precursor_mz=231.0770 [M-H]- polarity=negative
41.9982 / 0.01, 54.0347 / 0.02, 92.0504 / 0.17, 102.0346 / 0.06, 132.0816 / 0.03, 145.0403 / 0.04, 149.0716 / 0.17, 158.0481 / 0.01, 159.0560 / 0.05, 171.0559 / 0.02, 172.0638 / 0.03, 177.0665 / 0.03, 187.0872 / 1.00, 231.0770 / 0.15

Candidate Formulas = C8H16F3O2P (+1.2 ppm), C10H14F2N2S (-1.3 ppm), C12H12N2O3 (-2.2 ppm), C7H12F4N2O2 (+3.4 ppm); 7 CHNOPSFCl formulas within 5 ppm
Formula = C12H12N2O3
Fragments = 187.0872 C11H11N2O-, 172.0638 C10H8N2O-, 159.0560 C9H7N2O-, 145.0403 C8H5N2O-
Smiles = Cn1c(CCC(=O)O)nc2ccccc2c1=O
Instrument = Orbitrap ID-X, MSn scans merged into one pseudo-MS2
Collision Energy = stepped or merged NCE 20/30/40/60
